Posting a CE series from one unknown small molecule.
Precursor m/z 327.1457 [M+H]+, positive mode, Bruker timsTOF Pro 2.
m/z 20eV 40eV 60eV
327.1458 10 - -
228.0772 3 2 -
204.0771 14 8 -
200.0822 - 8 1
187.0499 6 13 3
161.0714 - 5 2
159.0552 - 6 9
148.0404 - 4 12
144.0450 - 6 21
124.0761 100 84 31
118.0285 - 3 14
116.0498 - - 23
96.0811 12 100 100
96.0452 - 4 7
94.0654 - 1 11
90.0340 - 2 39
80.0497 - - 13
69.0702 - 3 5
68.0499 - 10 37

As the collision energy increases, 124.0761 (C7H10NO+) gives way to 96.0811 (C6H10N+) as the dominant ion.
Formula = C17H18N4O3
Smiles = Cc1nnc(-c2cccc(C(=O)NC3CC(=O)N(C4CC4)C3)c2)o1
